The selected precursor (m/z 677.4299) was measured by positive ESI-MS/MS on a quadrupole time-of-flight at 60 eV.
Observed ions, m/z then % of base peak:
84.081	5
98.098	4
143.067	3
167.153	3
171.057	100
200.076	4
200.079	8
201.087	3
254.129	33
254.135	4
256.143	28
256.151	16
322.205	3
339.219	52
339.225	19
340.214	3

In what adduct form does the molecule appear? [2M+H]+
What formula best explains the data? C20H26N4O
Annotate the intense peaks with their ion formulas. 339.219 C20H27N4O+; 256.143 C15H18N3O+; 254.129 C15H16N3O+; 171.057 C10H7N2O+; 84.081 C5H10N+
Identify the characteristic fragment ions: 84.081 = tetrahydropyridinium (piperidine type)
Give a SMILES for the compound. O=C(c1ccn(-c2ccccc2)n1)N1CCC(N2CCCCC2)CC1
So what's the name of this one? 1'-(1-phenyl-1H-pyrazole-3-carbonyl)-1,4'-bipiperidine
